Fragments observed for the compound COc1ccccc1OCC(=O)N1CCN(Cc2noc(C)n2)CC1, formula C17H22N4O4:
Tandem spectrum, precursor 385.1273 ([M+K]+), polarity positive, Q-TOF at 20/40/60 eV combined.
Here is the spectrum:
mz,intensity,formula
96.081,4,C6H10N+
119.037,4,
122.036,5,C5H4N3O+
131.051,6,
147.082,5,
219.033,5,
222.128,4,
263.139,100,C14H19N2O3+
265.141,4,
385.126,14,
